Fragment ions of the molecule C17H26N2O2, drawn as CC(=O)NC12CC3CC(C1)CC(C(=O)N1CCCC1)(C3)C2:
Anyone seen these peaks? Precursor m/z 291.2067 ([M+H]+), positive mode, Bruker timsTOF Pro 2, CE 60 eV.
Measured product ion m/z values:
above 30% of base peak: 77.0392, 91.0548, 93.0704, 94.0658 [C6H8N+], 98.0604 [C5H8NO+], 105.0339 [C7H5O+], 105.0703, 133.1016 [C10H13+], 148.1128 [C10H14N+], 176.1079 [C11H14NO+], 190.1232 [C12H16NO+], 204.1755 [C14H22N+], 232.1708 [C15H22NO+] | 5-30%: 79.0549, 107.0865, 135.1177 [C10H15+], 143.0866 [C11H11+], 146.0980 [C10H12N+], 150.1285 [C10H16N+], 161.0971 [C11H13O+]
